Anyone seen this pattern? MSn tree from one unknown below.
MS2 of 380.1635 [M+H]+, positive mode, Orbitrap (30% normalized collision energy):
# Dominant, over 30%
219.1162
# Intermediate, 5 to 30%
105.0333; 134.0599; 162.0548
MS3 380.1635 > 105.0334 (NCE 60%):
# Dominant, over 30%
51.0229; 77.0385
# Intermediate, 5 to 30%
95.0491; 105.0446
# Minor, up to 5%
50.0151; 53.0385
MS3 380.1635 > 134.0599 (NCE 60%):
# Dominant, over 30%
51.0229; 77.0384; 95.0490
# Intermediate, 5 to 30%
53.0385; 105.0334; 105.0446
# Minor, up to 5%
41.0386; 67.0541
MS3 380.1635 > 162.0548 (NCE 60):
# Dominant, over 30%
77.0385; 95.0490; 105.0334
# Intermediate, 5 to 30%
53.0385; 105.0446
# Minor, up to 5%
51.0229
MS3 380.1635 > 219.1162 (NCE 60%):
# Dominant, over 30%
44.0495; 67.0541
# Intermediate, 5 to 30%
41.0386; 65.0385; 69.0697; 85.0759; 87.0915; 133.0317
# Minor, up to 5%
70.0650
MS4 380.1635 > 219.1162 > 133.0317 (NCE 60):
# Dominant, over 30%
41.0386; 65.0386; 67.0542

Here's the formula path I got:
C18H26N3O4S+ -(C11H21N3O3S)-> C7H5O+
C18H26N3O4S+ -(C10H18N2O3S)-> C8H8NO+
C18H26N3O4S+ -(C9H18N2O2S)-> C9H8NO2+
C18H26N3O4S+ -(C9H7NO2)-> C9H19N2O2S+ -(C4H10N2)-> C5H9O2S+
1. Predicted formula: C18H25N3O4S
2. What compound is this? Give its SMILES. O=C(NCC(=O)N1CCN(C2CCS(=O)(=O)CC2)CC1)c1ccccc1
